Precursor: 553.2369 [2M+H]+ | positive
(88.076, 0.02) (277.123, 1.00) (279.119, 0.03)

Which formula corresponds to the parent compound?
C11H20N2O4S
Q: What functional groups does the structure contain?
sulfone, urea, morpholine
Top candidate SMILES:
O=C(NCC1CCCCS1(=O)=O)N1CCOCC1
MS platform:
Bruker timsTOF Pro 2
CE:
20 eV
CCS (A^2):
220.8
